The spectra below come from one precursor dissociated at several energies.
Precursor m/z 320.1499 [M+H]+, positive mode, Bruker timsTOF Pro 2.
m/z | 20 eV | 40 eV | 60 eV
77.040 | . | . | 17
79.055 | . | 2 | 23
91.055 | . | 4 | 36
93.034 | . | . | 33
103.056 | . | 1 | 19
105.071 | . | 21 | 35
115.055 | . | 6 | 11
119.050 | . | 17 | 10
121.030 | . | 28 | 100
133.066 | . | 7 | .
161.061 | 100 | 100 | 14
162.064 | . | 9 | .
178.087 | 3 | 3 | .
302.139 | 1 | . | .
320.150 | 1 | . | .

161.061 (C10H9O2+) rules the low-energy spectrum, and 121.030 (C7H5O2+) rules the high-energy one.
{"formula": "C17H21NO5", "smiles": "C=CCOc1ccc(C(=O)NC2(CC(=O)O)CCOCC2)cc1"}
